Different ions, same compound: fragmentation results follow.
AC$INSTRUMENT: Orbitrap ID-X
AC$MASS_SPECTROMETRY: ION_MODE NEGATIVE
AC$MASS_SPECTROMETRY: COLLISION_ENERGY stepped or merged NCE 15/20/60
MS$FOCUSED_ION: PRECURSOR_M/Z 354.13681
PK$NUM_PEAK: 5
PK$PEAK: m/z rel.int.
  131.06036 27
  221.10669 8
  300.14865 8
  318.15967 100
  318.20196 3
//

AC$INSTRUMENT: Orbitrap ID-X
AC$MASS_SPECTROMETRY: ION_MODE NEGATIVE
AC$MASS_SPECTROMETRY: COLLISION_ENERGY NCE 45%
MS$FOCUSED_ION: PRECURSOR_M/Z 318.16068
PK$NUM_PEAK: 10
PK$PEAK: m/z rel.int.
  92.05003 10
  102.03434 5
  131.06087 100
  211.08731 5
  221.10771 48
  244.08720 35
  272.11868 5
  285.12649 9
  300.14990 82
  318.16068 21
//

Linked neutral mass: 319.1674 from 354.13681 as [M+Cl]-, 319.1680 from 318.16068 as [M-H]-
Q: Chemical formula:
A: C20H21N3O
Q: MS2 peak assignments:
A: from the [M+Cl]- precursor, 318.15967 C20H20N3O-; 300.14865 C20H18N3-; 221.10669 C15H13N2-; 131.06036 C8H7N2-
Q: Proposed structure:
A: CC1(C)CC(=O)C2=C(C1)Nc1ccccc1NC2c1ccccn1
